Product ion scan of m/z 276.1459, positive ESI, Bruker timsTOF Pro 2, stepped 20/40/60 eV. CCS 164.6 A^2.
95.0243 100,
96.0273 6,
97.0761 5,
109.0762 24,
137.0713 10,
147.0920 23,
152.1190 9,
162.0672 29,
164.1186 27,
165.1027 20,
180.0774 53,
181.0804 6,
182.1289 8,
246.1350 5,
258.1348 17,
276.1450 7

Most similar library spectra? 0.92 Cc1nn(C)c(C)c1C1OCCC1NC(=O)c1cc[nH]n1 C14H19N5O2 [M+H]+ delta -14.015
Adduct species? [M+H]+
Q: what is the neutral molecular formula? C13H17N5O2
Peak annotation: 258.1348 C13H16N5O+, 180.0774 C8H10N3O2+, 165.1027 C9H13N2O+, 164.1186 C9H14N3+, 162.0672 C8H8N3O+, 147.0920 C9H11N2+, 109.0762 C6H9N2+, 95.0243 C4H3N2O+
rdbe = 8
SMILES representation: n1[nH]ccc1C(=O)NC1CCOC1c1cn(C)nc1C
